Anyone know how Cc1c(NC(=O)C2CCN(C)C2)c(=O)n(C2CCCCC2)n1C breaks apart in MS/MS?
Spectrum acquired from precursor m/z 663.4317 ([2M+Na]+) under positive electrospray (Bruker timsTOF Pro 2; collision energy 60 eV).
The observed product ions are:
ions <- data.frame(mz = c(343.210, 261.134, 261.126, 258.121, 263.130, 286.155),
  intensity = c(100, 37, 7, 3, 3, 3),
  annotation = c("C17H28N4NaO2+", "C13H17N4O2+", NA, "C12H17N3NaO2+", NA, "C16H20N3O2+"))
Ion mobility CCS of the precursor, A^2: 260.7
